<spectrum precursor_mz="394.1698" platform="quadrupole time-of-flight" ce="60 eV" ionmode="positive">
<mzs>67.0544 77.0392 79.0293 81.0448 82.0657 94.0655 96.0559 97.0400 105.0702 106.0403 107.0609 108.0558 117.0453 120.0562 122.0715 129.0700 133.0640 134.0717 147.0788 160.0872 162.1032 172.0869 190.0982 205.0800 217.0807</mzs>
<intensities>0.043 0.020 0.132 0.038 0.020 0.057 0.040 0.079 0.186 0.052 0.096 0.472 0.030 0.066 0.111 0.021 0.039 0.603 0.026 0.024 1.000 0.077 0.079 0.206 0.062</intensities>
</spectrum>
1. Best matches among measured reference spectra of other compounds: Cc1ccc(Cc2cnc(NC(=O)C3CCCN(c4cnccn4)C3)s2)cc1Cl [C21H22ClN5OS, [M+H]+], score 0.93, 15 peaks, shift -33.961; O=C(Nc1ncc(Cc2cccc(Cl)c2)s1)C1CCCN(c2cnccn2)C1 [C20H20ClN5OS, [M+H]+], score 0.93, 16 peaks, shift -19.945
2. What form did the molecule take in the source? [M+H]+
3. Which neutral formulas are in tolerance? C21H23N5OS (+0.5 ppm), C18H29F2NO2S2 (+4.4 ppm), C11H27N3O12 (+7.8 ppm), C12H26F3N5O4S (-8.2 ppm), C20H22F3N3O2 (-9.9 ppm); 102 CHNOPSFCl formulas within 10 ppm
4. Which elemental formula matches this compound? C21H23N5OS
5. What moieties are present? amide; benzene ring; piperidine; thiazole
6. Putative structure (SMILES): Cc1ccccc1Cc1cnc(NC(=O)C2CCCN(c3cnccn3)C2)s1
